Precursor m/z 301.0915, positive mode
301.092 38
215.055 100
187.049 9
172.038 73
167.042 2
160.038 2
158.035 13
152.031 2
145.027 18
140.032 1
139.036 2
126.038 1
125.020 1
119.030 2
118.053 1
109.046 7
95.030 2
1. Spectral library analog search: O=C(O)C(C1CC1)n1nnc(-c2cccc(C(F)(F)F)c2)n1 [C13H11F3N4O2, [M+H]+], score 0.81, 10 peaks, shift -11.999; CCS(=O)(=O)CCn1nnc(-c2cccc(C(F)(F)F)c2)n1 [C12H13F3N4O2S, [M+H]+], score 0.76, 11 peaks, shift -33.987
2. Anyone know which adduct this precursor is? [M+H]+
3. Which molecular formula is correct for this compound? C12H11F3N4O2
4. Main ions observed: 215.055 C10H7N4O2+, 145.027 C7H4F3+
5. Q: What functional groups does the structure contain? carboxylic acid, benzene ring, trifluoromethyl
6. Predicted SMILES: CCC(C(=O)O)n1nnc(-c2cccc(C(F)(F)F)c2)n1
7. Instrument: Bruker timsTOF Pro 2
8. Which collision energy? stepped 20/40/60 eV
9. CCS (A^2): 167.2
